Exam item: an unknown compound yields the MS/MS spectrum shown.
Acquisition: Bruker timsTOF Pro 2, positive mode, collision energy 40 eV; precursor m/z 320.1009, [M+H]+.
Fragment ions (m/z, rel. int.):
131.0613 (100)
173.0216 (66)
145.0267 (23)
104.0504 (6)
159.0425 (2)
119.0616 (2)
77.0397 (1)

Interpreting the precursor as [M+H]+ gives M = 320.1009 - 1.0073, i.e. 319.0936 Da.
10 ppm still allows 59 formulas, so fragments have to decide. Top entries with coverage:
C11H18N3O6P +0.9 ppm, 100%
C16H12F3N3O +1.2 ppm, 100%
C14H9N9O +1.9 ppm, 100%
C9H9F4N9 +6.0 ppm, 100%
Peak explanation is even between C16H12F3N3O and C14H9N9O. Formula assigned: C16H12F3N3O (+1.2 ppm, RDBE 11).
Explaining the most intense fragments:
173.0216 C8H4F3O+, loss of C8H9N3
145.0267 C7H4F3+, loss of C9H9N3O
With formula C16H12F3N3O, the structure that explains the spectrum is C(NC(=O)c1cccc(C(F)(F)F)c1)c1nc2ccccc2[nH]1.
